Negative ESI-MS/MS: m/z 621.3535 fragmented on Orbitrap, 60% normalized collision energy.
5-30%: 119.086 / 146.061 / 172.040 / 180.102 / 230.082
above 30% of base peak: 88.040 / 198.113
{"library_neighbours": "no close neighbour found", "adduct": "[M-H]-", "candidate_formulas": "C36H50N2O7 (-1.6 ppm), C38H44F2N6 (+2.0 ppm), C29H56ClFN6OS2 (-3.5 ppm), C31H60Cl2N4S2 (-4.6 ppm); 177 CHNOPSFCl formulas within 5 ppm", "formula": "C36H50N2O7", "fragments": "198.113 C10H16NO3-; 180.102 C10H14NO2-; 146.061 C9H8NO-; 88.040 C3H6NO2-", "class": "Macrolactams", "name": "Trienomycin A", "smiles": "COC1C=CC=CC=CCC(OC(=O)C(C)NC(=O)C2CCCCC2)C(C)C(O)C(C)=CCCc2cc(O)cc(c2)NC(=O)C1"}
